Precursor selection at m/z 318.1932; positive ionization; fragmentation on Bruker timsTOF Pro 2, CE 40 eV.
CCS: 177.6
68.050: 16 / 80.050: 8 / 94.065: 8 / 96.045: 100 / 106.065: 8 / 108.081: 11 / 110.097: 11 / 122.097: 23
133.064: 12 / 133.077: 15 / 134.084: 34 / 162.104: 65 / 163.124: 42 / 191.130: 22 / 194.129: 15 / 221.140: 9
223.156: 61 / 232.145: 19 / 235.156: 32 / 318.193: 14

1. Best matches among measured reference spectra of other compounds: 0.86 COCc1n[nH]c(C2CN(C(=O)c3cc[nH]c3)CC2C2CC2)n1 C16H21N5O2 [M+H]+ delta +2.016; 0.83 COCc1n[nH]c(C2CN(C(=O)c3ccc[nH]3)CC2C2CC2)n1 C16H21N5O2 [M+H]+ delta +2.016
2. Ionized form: [M+H]+
3. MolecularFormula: C16H23N5O2
4. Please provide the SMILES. COCc1n[nH]c(C2CN(Cc3coc(C)n3)CC2C2CC2)n1
